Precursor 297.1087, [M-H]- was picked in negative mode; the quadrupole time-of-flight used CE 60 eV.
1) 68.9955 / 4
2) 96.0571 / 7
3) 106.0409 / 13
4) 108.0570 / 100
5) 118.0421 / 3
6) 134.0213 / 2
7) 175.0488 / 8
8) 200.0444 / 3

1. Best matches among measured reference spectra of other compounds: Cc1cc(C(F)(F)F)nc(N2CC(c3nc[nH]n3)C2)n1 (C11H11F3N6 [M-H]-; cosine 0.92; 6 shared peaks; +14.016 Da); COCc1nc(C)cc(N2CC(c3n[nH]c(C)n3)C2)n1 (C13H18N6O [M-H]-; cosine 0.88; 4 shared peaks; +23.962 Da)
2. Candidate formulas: C9H14F4N6O (-1.8 ppm), C12H13F3N6 (+2.0 ppm), C12H21F2O4P (+4.8 ppm), C11H23FN2O2S2 (-8.5 ppm); 35 CHNOPSFCl formulas within 10 ppm
3. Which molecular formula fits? C12H13F3N6
4. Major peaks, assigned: 175.0488 C7H6F3N2-; 118.0421 C6H4N3-; 108.0570 C5H6N3-; 106.0409 C5H4N3-; 96.0571 C4H6N3-; 68.9955 CF3-
5. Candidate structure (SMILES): FC(F)(F)c1cc(C)nc(N2CC(c3n[nH]c(C)n3)C2)n1
